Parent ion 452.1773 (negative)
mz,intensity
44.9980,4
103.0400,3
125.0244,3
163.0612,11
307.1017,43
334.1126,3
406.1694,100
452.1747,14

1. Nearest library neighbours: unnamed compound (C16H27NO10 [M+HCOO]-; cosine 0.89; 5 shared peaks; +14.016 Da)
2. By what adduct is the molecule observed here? [M+HCOO]-
3. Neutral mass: 407.1791
4. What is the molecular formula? C17H29NO10
5. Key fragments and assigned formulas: 163.0612 C6H11O5-; 125.0244 C6H5O3-; 103.0400 C4H7O3-; 44.9980 CHO2-
6. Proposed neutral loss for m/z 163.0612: C12H19NO7
7. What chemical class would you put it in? Organooxygen compounds / Carbohydrates and carbohydrate conjugates
8. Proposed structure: CC(C)C(C#N)OC1OC(COC2OC(C)C(O)C(O)C2O)C(O)C(O)C1O
9. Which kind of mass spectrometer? Orbitrap ID-X
10. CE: NCE 15
